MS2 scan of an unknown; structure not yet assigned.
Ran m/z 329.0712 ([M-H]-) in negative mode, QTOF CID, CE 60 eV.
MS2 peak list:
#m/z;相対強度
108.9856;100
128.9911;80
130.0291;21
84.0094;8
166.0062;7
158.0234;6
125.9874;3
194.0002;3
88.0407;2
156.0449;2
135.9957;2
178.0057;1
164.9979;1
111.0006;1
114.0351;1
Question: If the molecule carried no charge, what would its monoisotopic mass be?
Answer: 330.0783
Question: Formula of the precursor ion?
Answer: C14H15ClFN2O4-
Question: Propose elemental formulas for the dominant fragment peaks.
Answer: 166.0062 C8H5ClNO-; 130.0291 C8H4NO-; 128.9911 C6H3ClF-; 108.9856 C6H2Cl-; 84.0094 C3H2NO2-
Question: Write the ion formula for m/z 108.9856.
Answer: C6H2Cl-
Question: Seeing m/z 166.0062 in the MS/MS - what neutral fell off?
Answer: C6H10FNO3
Question: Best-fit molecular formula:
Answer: C14H16ClFN2O4
Question: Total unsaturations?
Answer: 7
Question: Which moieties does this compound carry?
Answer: carboxylic acid, amide, alcohol, tertiary amine, benzene ring, pyrrolidine, aryl fluoride
Question: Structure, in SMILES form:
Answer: CN(CC(=O)O)C1CN(C(=O)c2ccc(Cl)cc2F)CC1O
Question: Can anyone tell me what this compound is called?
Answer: 2-{[(4R)-1-(4-chloro-2-fluorobenzoyl)-4-hydroxypyrrolidin-3-yl](methyl)amino}acetic acid
